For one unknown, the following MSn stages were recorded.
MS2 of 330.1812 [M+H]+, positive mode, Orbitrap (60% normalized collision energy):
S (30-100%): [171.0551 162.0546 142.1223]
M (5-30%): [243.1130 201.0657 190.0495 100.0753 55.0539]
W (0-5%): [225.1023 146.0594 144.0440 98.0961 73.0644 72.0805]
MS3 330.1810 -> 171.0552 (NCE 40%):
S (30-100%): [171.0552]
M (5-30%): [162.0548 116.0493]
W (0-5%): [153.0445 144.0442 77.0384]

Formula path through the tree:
C18H24N3O3+ -(C8H17NO2)-> C10H7N2O+
FORMULA	C18H23N3O3
SMILES	O1CCN(CCCCNC(=O)c2cc(=O)c3ccccc3[nH]2)CC1
